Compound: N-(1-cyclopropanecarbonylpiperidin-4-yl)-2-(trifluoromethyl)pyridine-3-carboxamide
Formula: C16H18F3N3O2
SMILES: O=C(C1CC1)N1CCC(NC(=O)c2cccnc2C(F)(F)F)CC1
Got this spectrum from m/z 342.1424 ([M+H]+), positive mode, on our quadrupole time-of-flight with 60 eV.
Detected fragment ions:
INTENSE, >30% at m/z 84.0814 [C5H10N+] / 146.0220 [C6H3F3N+] / 174.0165 [C7H3F3NO+].
MODERATE, 5-30% at m/z 82.0659 [C5H8N+] / 96.0253 / 131.0244 [C7H3N2O+].
FAINT, <5% at m/z 69.0353 [C4H5O+] / 151.0303 [C7H4FN2O+].
CCS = 173.4
